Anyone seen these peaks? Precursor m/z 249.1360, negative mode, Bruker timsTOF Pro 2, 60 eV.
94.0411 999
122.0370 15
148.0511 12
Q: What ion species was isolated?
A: [M-H]-
Q: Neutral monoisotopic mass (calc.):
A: 250.1430
Q: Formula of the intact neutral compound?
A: C12H18N4O2
Q: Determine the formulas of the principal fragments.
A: 94.0411 C4H4N3-
Q: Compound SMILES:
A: CC(C)C1CN(C(=O)Nc2ccnnc2)CCO1
